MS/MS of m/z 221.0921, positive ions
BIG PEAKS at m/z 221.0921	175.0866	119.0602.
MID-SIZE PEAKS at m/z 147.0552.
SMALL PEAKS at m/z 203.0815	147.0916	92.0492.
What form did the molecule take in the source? [M+H]+. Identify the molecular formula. C11H12N2O3. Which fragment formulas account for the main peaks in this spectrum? 203.0815 C11H11N2O2+, 175.0866 C10H11N2O+, 147.0916 C9H11N2+, 147.0552 C8H7N2O+, 119.0602 C7H7N2+. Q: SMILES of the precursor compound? CCn1c(=O)n(CC(=O)O)c2ccccc21. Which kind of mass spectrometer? Orbitrap ID-X. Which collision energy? merged NCE 15/20/30/60.
